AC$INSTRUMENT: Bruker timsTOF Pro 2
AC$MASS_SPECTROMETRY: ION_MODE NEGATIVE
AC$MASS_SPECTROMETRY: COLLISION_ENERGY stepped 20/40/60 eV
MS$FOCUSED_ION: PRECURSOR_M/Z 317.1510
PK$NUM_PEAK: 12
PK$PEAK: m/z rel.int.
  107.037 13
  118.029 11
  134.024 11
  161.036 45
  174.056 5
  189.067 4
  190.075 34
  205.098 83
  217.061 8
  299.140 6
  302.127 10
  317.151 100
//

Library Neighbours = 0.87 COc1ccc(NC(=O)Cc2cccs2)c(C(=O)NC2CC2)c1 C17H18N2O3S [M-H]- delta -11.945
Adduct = [M-H]-
Neutral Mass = 318.1580
Candidate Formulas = C17H22N2O4 (+1.0 ppm), C15H24F2N2OS (+1.7 ppm), C8H21F3N8S (+6.5 ppm), C15H19FN6O (-6.8 ppm); 33 CHNOPSFCl formulas within 10 ppm
Formula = C17H22N2O4
Neutral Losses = CH3 (a methyl radical) to 302.127
Rdbe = 8
Groups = amide, methoxy, benzene ring
Smiles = COc1ccc(NC(=O)CC2CCCO2)c(C(=O)NC2CC2)c1
